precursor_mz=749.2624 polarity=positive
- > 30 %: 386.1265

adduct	[2M+Na]+
formula	C16H21N5O3S
instrument	Bruker timsTOF Pro 2
collision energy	40 eV
ccs	249.6
